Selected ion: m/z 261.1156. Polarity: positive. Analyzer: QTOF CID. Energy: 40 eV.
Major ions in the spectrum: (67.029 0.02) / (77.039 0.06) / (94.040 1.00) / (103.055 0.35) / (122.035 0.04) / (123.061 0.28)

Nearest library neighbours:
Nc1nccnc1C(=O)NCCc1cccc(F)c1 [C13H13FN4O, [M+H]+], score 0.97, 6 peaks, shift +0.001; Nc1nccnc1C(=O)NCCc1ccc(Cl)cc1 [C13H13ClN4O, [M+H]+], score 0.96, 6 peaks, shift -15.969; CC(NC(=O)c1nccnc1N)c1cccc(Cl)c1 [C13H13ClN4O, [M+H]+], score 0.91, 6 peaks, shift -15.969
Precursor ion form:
[M+H]+
MolecularFormula:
C13H13FN4O
Peak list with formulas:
123.061 C8H8F+, 122.035 C5H4N3O+, 103.055 C8H7+, 94.040 C4H4N3+, 77.039 C6H5+
Which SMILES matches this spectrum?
Nc1nccnc1C(=O)NCCc1ccccc1F
